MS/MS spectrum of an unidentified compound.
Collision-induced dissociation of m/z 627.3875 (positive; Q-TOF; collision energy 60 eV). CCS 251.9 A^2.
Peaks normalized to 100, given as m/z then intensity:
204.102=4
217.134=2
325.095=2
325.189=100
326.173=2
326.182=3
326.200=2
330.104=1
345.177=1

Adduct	[2M+Na]+
Neutral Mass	302.1994
Precursor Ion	C36H52N4NaO4+
Fragments	325.189 C18H26N2NaO2+, 204.102 C12H14NO2+
Formula	C18H26N2O2
Rdbe	7
Groups	amide, alcohol, tertiary amine, benzene ring, piperidine
Smiles	Cc1ccc(NC(=O)CN2CC3CCC2(CO)CC3)c(C)c1
